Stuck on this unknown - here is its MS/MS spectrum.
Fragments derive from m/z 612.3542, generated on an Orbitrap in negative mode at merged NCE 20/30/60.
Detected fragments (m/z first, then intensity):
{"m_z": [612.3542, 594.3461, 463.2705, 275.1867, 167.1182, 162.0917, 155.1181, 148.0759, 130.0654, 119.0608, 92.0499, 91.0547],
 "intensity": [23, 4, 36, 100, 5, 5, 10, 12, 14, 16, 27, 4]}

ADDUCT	[M-H]-
FORMULA	C36H47N5O4
SMILES	CC(C)(C)NC(=O)C1CN(Cc2cccnc2)CCN1CC(O)CC(Cc1ccccc1)C(=O)NC1c2ccccc2CC1O
NAME	indinavir
